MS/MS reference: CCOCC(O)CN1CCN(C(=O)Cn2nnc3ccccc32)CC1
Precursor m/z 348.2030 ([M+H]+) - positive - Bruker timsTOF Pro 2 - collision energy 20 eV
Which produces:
106.066 38, 141.103 53 [C7H13N2O+], 185.130 56 [C9H17N2O2+], 186.137 103, 187.145 187 [C9H19N2O2+], 189.103 25, 212.153 20, 229.155 59 [C11H21N2O3+], 320.198 219, 348.203 999 [C17H26N5O3+]
Collision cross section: 178.3
